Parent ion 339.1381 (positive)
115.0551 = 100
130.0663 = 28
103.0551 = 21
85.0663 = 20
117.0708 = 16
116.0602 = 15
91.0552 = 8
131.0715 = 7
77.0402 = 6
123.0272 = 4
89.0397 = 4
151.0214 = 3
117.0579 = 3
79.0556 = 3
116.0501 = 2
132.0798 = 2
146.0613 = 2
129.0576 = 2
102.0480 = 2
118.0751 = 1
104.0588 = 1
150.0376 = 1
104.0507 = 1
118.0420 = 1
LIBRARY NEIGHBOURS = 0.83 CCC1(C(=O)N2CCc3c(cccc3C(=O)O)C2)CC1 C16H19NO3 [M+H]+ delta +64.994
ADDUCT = [M+H]+
FORMULA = C16H22N2O4S
DIAGNOSTIC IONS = 91.0552 = benzyl/tropylium, 77.0402 = phenyl
GROUPS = amide, sulfonamide, benzene ring
SMILES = CNS(=O)(=O)c1cccc2c1CCN(C(=O)C1OCCC1C)C2
INSTRUMENT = Bruker timsTOF Pro 2
COLLISION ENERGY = 60 eV
CCS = 177.1
